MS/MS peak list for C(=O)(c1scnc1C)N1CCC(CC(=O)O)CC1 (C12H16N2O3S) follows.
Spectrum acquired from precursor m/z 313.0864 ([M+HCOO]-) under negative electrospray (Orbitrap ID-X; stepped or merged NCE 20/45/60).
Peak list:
abundant [> 30 %]	70.9959	98.0067 [C4H4NS-]	267.0810 [C12H15N2O3S-]
less abundant [5–30 %]	185.0085
